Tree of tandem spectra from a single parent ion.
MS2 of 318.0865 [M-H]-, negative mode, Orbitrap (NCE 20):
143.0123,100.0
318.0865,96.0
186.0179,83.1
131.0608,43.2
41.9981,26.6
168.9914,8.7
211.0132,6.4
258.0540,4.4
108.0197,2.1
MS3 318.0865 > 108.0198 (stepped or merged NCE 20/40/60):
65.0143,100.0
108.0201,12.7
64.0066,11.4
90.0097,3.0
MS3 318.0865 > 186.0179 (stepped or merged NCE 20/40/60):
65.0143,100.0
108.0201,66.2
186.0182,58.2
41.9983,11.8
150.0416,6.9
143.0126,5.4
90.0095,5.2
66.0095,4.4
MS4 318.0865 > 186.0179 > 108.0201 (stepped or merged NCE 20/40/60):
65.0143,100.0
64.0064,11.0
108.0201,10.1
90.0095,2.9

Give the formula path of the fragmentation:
C13H13ClN7O- -(C8H8N2)-> C5H5ClN5O-
FORMULA	C13H14ClN7O
SMILES	NC(=NCc1ccccc1)NC(=O)c1nc(Cl)c(N)nc1N
NAME	Benzamil
